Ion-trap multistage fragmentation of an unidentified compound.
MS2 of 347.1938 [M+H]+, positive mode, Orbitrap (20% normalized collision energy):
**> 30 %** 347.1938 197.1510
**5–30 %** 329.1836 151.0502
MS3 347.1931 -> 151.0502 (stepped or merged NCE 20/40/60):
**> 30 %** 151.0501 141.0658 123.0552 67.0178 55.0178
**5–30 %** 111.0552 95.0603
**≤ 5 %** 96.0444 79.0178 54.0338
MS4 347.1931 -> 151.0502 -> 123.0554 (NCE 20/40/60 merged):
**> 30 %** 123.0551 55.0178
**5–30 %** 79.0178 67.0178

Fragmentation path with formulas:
C15H23N8O2+ -(C8H16N6)-> C7H7N2O2+ -(CO)-> C6H7N2O+
Candidate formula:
C15H22N8O2
Proposed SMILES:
n1(CC(=O)NCc2nc(N(C)C)nc(N(C)C)n2)cnc(C)cc1=O
